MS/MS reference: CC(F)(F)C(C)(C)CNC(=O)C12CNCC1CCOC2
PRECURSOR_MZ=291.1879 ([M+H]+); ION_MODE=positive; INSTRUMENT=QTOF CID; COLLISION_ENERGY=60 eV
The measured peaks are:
68.0500(12),77.0391(51),79.0549(83)
80.0496(47),81.0701(27),82.0656(100)
91.0549(10),93.0578(31),94.0657(38)
95.0490(11),96.0813(23),97.0652(92)
106.0657(19),108.0811(21),125.0600(28)
126.0920(30)
Collision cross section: 167.4
